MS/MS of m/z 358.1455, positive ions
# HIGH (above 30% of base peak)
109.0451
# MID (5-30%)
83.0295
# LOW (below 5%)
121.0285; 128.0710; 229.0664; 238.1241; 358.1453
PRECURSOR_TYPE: [M+H]+
Computed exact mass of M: 357.1376
Formula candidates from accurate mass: C11H23N3O10 (-0.3 ppm), C12H22ClF2N5O3 (+0.8 ppm), C20H20FNO4 (+1.6 ppm), C15H24ClN5OS (-2.2 ppm), C16H19N7OS (+2.9 ppm); 70 CHNOPSFCl formulas within 10 ppm
Formula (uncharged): C20H20FNO4
Are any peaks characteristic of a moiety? 109.0451 = fluorobenzyl
Substructures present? carboxylic acid; amide; benzene ring; piperidine; aryl fluoride
Elucidated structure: O=C(O)C1CCN(C(=O)c2ccccc2OCc2ccc(F)cc2)CC1
Instrument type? Bruker timsTOF Pro 2
Energy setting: stepped 20/40/60 eV
CCS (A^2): 181.9
